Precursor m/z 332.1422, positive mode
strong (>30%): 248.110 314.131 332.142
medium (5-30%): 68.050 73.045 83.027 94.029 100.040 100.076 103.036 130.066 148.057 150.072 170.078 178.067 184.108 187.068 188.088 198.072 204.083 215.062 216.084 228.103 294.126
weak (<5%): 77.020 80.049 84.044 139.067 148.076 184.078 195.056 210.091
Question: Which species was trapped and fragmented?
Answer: [M+H]+
Question: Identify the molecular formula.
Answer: C14H19F2N3O4
Question: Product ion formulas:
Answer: 314.131 C14H18F2N3O3+, 248.110 C11H16F2NO3+, 216.084 C10H12F2NO2+, 198.072 C10H10F2NO+, 188.088 C9H12F2NO+, 103.036 C5H5F2+, 100.076 C5H10NO+, 68.050 C4H6N+
Question: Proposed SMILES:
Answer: n1oc(C2CC(OC)CN2C(=O)C(F)(F)C2(O)CCC2)nc1C
Question: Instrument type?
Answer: Bruker timsTOF Pro 2
Question: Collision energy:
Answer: 20/40/60 eV combined
Question: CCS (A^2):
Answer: 166.8
